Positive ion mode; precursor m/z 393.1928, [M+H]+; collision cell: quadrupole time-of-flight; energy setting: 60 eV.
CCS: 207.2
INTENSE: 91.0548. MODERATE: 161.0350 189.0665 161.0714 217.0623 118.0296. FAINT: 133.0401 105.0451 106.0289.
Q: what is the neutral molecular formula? C22H24N4O3. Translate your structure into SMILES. CCn1c(=O)[nH]c2cc(C(=O)N3CCN(Cc4ccccc4)CC3)ccc2c1=O.
